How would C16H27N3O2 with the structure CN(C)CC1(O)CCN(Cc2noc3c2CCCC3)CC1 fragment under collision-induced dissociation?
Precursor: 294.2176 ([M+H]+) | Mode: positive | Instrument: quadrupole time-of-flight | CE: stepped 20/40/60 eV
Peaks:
94.0659:6 96.0816:8 108.0816:14 110.0973:13 112.1131:22 136.0774:4 140.1318:8 153.1398:6 231.1504:22 249.1610:100 276.2078:18 294.2179:59
